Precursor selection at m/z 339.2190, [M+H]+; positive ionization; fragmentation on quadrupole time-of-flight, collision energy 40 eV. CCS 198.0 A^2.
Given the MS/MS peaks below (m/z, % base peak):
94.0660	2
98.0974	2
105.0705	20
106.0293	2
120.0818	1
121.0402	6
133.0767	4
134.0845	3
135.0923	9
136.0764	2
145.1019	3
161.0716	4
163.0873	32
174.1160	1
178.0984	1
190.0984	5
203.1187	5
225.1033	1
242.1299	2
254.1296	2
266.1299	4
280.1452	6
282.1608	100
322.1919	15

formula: C20H26N4O
smiles: Cc1cccc(CNC(=O)c2ccc(N3CC(C)NC(C)C3)nc2)c1
